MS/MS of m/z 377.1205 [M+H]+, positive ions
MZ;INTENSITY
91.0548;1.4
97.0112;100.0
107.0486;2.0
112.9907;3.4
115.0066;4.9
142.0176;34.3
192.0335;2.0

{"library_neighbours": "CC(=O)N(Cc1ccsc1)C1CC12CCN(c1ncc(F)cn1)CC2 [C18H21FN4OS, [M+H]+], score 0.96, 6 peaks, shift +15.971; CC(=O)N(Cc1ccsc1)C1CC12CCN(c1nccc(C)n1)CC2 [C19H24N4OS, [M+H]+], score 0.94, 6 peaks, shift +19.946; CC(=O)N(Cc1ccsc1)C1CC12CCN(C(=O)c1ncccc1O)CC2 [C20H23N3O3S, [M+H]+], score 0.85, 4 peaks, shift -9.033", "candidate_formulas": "C10H23Cl2FN8S (+1.3 ppm), C18H21ClN4OS (+2.0 ppm), C13H21N4O7P (-4.2 ppm), C21H17FN4S (-6.8 ppm); 135 CHNOPSFCl formulas within 10 ppm", "formula": "C18H21ClN4OS", "smiles": "CC(=O)N(Cc1ccsc1)C1CC12CCN(c1ncc(Cl)cn1)CC2", "instrument": "Bruker timsTOF Pro 2", "collision_energy": "60 eV", "ccs": "186.6"}
